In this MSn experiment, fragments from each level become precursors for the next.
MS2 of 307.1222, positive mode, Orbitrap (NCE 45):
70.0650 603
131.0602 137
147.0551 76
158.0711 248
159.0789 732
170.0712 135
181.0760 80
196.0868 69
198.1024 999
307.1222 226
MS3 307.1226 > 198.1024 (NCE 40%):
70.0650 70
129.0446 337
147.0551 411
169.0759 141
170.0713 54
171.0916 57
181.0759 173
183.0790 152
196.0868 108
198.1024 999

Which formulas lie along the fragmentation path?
C14H19N4O2S+ -(C2H7NO2S)-> C12H12N3+
- By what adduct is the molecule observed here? [M+H]+
- What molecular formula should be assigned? C14H18N4O2S
- Elucidated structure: CN(C1CCN(c2cnc3ccccc3n2)C1)S(C)(=O)=O
